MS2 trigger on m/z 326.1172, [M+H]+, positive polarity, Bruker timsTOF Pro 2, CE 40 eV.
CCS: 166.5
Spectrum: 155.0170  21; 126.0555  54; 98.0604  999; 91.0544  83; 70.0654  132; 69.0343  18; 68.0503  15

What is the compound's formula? C14H19N3O4S. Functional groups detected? amide; lactam; sulfonamide; benzene ring. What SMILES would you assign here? CNS(=O)(=O)c1cccc(CNC(=O)CN2CCCC2=O)c1.
